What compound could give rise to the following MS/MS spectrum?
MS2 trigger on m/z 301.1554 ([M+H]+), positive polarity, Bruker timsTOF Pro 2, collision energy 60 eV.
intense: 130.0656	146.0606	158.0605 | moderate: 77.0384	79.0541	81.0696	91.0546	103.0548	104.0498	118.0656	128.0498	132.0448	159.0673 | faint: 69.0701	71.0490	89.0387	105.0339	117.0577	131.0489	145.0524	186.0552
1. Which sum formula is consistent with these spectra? C17H20N2O3
2. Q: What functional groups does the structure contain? amide, benzene ring, pyridine
3. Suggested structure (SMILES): O=C(Cn1ccc(=O)c2ccccc21)NCCC1CCCO1
